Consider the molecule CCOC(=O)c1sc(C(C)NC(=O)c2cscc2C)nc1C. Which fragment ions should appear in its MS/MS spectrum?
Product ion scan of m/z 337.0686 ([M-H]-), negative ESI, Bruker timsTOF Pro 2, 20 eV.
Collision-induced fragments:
- +++ [>30%]: 170.0281 [C7H8NO2S-] / 337.0687 [C15H17N2O3S2-]
- ++ [5-30%]: 123.9869 [C5H2NOS-] / 276.0030 [C12H8N2O2S2-]
- + [<5%]: 98.0072 [C4H4NS-] / 239.0487 [C10H11N2O3S-] / 322.0424 [C14H14N2O3S2-]
